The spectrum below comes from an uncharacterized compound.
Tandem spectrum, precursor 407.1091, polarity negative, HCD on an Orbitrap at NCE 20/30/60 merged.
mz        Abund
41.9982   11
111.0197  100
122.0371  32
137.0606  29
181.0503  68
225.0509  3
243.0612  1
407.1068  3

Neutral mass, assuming [M-H]-: 407.1091 + 1.0073 = 408.1164 Da.
101 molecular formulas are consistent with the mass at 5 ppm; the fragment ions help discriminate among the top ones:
C14H24F4N2O3S2 -0.2 ppm, 100%
C13H21ClN6O7 +0.9 ppm, 100%
C18H20N2O9 -1.2 ppm, 100%
C12H21N6O8P +1.3 ppm, 100%
C14H16F4N6O4 -1.3 ppm, 100%
Equal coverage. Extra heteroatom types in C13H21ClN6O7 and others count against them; C18H20N2O9 stands (-1.2 ppm, RDBE 10).
Diagnostic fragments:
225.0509 C9H9N2O5-, loss of C9H10O4
181.0503 C9H9O4-, loss of C9H10N2O5
137.0606 C8H9O2-, loss of C10H10N2O7
122.0371 C7H6O2-, loss of C11H13N2O7
111.0197 C4H3N2O2-, loss of C14H16O7
41.9982 CNO-, loss of C17H19NO8; cyanate
Likely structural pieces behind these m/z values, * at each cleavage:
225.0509 *C1C(O)C(CO)OC1n1ccc(=O)[nH]c1=O
181.0503 *OC(=O)c1c(C)cc(O)cc1OC
137.0606 *c1c(C)cc(O)cc1OC
111.0197 *n1ccc(=O)[nH]c1=O
What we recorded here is Kipukasin H, with formula C18H20N2O9 and SMILES COc1cc(O)cc(C)c1C(=O)OC1C(O)C(CO)OC1n1ccc(=O)[nH]c1=O.
Which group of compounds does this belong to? Pyrimidine nucleosides
Found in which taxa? Aspergillus versicolor
